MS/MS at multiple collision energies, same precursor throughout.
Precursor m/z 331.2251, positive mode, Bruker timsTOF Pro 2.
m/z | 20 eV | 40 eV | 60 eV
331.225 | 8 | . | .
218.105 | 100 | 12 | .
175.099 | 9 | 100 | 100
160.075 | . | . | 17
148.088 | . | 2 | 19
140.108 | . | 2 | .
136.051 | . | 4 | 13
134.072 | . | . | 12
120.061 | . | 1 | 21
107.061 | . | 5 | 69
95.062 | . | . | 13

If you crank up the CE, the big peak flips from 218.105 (C10H12N5O+) to 175.099 (C9H11N4+).
ADDUCT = [M+H]+
FORMULA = C17H26N6O
SMILES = Cn1ccnc1C(NC(=O)N1CCCC(C)(C)C1)c1nccn1C
NAME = N-[bis(1-methyl-1H-imidazol-2-yl)methyl]-3,3-dimethylpiperidine-1-carboxamide
